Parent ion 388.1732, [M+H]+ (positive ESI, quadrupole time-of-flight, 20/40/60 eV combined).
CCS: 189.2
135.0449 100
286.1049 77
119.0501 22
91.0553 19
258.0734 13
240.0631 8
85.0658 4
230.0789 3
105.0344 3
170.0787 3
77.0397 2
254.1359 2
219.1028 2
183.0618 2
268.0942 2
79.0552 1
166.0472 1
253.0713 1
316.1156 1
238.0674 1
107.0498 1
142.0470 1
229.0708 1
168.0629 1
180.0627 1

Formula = C22H23F2NO3
Fragments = 286.1049 C17H14F2NO+, 258.0734 C15H10F2NO+, 240.0631 C15H8F2N+, 230.0789 C14H10F2N+, 85.0658 C5H9O+
Smiles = N1(C(=O)c2ccccc2COC2CCOCC2)CCCc2cc(F)c(F)cc21
Name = 6,7-difluoro-1-{2-[(oxan-4-yloxy)methyl]benzoyl}-1,2,3,4-tetrahydroquinoline
